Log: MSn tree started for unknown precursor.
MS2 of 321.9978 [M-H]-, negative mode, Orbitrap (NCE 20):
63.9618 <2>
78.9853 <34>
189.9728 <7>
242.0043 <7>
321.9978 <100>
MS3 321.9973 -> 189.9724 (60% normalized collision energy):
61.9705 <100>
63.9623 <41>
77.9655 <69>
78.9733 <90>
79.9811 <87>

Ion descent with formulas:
C11H13ClNO4S2- -(C5H8O2S)-> C6H5ClNO2S-
formula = C11H14ClNO4S2
name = 4-chloro-N-(3-methyl-1,1-dioxothiolan-3-yl)benzenesulfonamide
smiles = CC1(NS(=O)(=O)c2ccc(Cl)cc2)CCS(=O)(=O)C1
